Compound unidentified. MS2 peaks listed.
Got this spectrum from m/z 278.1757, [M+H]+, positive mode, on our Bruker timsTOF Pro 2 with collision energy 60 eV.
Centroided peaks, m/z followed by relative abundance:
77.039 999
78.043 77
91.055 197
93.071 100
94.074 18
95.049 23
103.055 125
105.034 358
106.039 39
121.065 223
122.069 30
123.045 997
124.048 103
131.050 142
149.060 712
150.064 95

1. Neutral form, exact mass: 277.1678
2. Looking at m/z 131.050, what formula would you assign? C9H7O+
3. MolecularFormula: C16H23NO3
4. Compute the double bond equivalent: 6
5. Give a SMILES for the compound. CC(O)C1CCCCN1Cc1ccc2c(c1)OCCO2
6. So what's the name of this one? 1-{1-[(2,3-dihydro-1,4-benzodioxin-6-yl)methyl]piperidin-2-yl}ethan-1-ol
